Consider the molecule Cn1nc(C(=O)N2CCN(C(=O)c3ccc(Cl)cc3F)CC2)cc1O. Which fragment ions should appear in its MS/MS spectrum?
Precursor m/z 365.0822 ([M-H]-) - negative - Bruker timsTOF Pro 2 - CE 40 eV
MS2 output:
128.991	100	C6H3ClF-
108.984	34	C6H2Cl-
166.062	24	C7H8N3O2-
191.095	6
365.081	6	C16H15ClFN4O3-
276.017	5
123.054	5
192.079	4
221.014	4
136.051	3	C6H6N3O-
235.080	3
235.088	3
217.073	3	C10H9N4O2-
192.083	3	C11H11FNO-
135.057	3	C7H7N2O-
222.016	2
